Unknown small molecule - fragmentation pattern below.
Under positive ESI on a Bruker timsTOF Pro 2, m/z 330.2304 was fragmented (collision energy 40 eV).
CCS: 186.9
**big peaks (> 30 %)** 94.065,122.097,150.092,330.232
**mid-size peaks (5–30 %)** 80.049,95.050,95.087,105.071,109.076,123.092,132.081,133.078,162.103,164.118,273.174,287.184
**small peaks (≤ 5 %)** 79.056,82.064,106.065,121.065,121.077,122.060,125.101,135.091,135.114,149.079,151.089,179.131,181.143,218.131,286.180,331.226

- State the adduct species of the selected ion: [M+H]+
- What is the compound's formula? C18H27N5O
- What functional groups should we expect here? amide; secondary amine; tertiary amine; piperidine; pyrrolidine; imidazole
- Give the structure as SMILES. CN1CC(NC(=O)C23CC4CCC(N4)C2C3)C(c2cncn2C)C1
